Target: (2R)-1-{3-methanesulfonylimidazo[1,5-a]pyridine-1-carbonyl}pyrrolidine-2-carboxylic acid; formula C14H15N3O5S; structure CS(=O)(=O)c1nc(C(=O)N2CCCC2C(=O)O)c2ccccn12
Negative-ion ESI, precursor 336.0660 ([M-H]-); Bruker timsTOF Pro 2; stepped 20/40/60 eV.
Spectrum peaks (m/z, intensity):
63.961(95)
78.985(300) = CH3O2S-
117.044(56)
127.054(29)
129.071(55)
156.035(40)
184.052(87) = C10H6N3O-
185.049(63)
198.068(93) = C11H8N3O-
212.076(29)
212.084(141) = C12H10N3O-
213.090(104)
214.097(83)
277.053(59)
292.077(999) = C13H14N3O3S-
336.066(867) = C14H14N3O5S-
